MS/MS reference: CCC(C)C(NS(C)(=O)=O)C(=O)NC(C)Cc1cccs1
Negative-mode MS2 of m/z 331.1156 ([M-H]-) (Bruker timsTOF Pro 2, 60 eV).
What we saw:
"mass","I (%)","label"
"63.964","69","O2S-"
"78.974","24","HNO2S-"
"78.987","89","CH3O2S-"
"93.998","56","CH4NO2S-"
"96.005","100","C5H4S-"
"97.012","57","C5H5S-"
"155.118","5","C8H15N2O-"
